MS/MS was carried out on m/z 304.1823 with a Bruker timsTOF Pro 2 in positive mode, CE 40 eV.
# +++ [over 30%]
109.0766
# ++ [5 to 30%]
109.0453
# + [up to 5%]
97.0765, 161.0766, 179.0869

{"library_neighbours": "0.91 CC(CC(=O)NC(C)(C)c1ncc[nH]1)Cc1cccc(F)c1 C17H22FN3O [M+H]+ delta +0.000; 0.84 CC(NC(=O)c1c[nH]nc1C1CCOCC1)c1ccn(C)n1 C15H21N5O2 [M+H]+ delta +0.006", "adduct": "[M+H]+", "candidate_formulas": "C17H22FN3O (+1.1 ppm), C19H26ClN (-1.2 ppm), C7H20F3N9O (+2.4 ppm), C12H22F5N3 (+5.4 ppm), C10H19F2N9 (+6.2 ppm); 15 CHNOPSFCl formulas within 10 ppm", "formula": "C17H22FN3O", "groups": "amide, benzene ring, imidazole, aryl fluoride", "smiles": "Cc1nc(CNC(=O)CC(C)Cc2cccc(F)c2)[nH]c1C"}
